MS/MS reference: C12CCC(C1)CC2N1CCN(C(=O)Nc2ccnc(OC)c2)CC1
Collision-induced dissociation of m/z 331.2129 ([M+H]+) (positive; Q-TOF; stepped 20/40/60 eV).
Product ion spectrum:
strong (>30%): 151.051 [C7H7N2O2+] 181.171 [C11H21N2+]
medium (5-30%): 87.092 [C4H11N2+] 95.086 [C7H11+] 119.025 [C6H3N2O+] 136.028 [C6H4N2O2+]
weak (<5%): 108.033 [C5H4N2O+] 331.214 [C18H27N4O2+]
Ion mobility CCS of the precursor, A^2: 189.6
